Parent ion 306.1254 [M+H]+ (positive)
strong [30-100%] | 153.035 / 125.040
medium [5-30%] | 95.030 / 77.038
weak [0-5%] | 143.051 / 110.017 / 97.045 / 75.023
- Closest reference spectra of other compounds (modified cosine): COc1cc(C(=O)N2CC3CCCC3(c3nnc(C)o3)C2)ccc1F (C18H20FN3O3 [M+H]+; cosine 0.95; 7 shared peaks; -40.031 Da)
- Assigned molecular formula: C15H16FN3O3
- Notable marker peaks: 77.038 = phenyl
- Assigned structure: COc1cc(C(=O)N2CCC(c3nc(C)no3)C2)ccc1F
- Known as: 5-[1-(4-fluoro-3-methoxybenzoyl)pyrrolidin-3-yl]-3-methyl-1,2,4-oxadiazole
- Which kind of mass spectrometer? Bruker timsTOF Pro 2
- Energy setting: 40 eV
- Collision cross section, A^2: 169.2
